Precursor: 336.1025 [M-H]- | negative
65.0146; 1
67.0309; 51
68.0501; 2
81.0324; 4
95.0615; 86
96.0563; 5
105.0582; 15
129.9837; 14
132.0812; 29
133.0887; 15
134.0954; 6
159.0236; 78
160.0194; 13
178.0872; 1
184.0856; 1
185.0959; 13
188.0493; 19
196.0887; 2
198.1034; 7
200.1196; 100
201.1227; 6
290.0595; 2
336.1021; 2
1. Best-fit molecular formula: C15H19N3O4S
2. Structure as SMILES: CCn1nccc1S(=O)(=O)N(C)c1cccc(CCC(=O)O)c1
3. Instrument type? Bruker timsTOF Pro 2
4. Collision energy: 40 eV
5. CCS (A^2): 175.1
